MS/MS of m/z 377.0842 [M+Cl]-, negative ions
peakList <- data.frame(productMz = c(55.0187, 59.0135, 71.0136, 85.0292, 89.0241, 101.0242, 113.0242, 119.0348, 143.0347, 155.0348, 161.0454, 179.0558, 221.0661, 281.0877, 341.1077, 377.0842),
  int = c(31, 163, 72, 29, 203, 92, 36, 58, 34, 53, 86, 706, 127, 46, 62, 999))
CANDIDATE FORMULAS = C18H24Cl2O2 (-1.6 ppm), C10H18N10S2 (-2.7 ppm), C12H22O11 (-4.1 ppm), C12H13F3N8O (-4.8 ppm); 38 CHNOPSFCl formulas within 5 ppm
FORMULA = C12H22O11
CLASS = Fatty Acyls / Fatty acyl glycosides
GROUPS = aldehyde; alcohol; glycoside
SMILES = O=CC(O)C(O)C(O)C(O)COC1OC(CO)C(O)C(O)C1O
NAME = Melibiose, pure
INSTRUMENT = Orbitrap ID-X, MSn scans merged into one pseudo-MS2
COLLISION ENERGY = NCE 20/30/40/60 merged
